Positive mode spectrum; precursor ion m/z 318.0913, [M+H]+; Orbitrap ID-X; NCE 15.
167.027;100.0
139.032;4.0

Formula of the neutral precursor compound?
C15H15N3O3S
Inferred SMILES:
COC(=O)c1ccccc1NC(=O)CSc1nccc(C)n1
